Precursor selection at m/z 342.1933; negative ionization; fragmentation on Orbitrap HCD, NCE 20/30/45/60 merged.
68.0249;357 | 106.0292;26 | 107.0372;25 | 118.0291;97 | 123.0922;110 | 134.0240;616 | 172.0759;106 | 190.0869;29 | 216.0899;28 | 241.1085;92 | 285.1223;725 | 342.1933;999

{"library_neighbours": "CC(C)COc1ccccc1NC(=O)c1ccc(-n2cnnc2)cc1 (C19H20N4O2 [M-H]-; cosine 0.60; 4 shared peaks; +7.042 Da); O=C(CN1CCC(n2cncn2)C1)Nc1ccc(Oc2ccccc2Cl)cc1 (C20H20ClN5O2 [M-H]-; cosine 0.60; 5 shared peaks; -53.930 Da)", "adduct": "[M-H]-", "neutral_mass": "343.2008", "formula": "C18H25N5O2", "fragments": "285.1223 C14H15N5O2-; 134.0240 C7H4NO2-; 68.0249 C2H2N3-", "smiles": "CCCCOc1ccc(NC(=O)N2CCC(n3ccnn3)CC2)cc1"}
